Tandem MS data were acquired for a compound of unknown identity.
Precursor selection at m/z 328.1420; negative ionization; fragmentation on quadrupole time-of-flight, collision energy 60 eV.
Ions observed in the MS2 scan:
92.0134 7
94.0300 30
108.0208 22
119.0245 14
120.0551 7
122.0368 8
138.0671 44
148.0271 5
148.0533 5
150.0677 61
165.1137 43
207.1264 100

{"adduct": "[M-H]-", "formula": "C16H19N5O3", "smiles": "CC(=O)Nc1c[nH]nc1C1CCCN(C(=O)c2cccnc2O)C1"}
